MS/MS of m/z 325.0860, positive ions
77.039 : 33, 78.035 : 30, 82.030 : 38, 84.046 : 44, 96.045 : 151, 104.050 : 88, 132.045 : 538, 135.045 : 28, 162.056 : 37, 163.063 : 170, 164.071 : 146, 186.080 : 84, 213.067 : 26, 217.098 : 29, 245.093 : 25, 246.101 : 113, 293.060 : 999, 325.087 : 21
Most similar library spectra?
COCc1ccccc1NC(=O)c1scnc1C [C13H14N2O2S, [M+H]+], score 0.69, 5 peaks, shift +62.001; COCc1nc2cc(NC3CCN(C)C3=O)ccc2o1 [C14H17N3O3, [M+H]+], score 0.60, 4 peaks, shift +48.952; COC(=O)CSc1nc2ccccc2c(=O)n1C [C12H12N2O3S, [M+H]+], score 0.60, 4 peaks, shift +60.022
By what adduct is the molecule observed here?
[M+H]+
Candidate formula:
C14H16N2O5S
Formula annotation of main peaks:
293.060 C13H13N2O4S+, 163.063 C9H9NO2+, 132.045 C8H6NO+
Which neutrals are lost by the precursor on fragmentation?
CH4O (methanol) to 293.060
Structural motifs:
ester, methoxy, aniline nitrogen, sulfonamide, benzene ring
Can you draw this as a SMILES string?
c1cc(C(=O)OC)ccc1N(Cc1cc(C)no1)S(C)(=O)=O
Instrument:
Bruker timsTOF Pro 2
Energy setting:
20/40/60 eV combined
CCS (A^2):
179.9
